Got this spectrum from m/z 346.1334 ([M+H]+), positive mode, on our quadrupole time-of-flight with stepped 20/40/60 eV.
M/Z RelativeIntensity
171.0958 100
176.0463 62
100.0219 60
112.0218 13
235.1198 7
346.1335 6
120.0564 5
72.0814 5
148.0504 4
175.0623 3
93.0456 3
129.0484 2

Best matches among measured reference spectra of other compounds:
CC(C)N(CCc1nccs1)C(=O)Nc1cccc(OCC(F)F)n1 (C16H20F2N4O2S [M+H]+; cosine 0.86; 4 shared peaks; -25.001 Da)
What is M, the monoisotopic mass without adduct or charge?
345.1259
Formula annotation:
C16H19N5O2S
Substructures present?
amide; pyridine; pyrazole; thiazole
Exam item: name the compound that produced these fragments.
4-hydroxy-1-methyl-N-(propan-2-yl)-N-[2-(1,3-thiazol-2-yl)ethyl]-1H-pyrazolo[3,4-b]pyridine-5-carboxamide
Output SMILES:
CC(C)N(CCc1nccs1)C(=O)c1cnc2c(cnn2C)c1O
